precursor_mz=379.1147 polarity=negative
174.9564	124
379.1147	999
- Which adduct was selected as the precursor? [M+Cl]-
- what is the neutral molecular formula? C15H19F3N4O2
- Instrument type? Orbitrap ID-X
- Which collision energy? NCE 15
